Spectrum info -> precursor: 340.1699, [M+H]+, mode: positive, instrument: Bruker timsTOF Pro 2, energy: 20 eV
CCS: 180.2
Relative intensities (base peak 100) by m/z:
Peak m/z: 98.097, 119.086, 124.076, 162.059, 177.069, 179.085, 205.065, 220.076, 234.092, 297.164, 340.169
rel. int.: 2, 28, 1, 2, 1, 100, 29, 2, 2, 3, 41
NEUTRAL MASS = 339.1617
PRECURSOR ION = C16H26N3O3S+
FORMULA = C16H25N3O3S
GROUPS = sulfonamide, urea, benzene ring, piperidine
SMILES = CCc1ccccc1CNC(=O)N1CCC(CS(N)(=O)=O)CC1
NAME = N-[(2-ethylphenyl)methyl]-4-(sulfamoylmethyl)piperidine-1-carboxamide
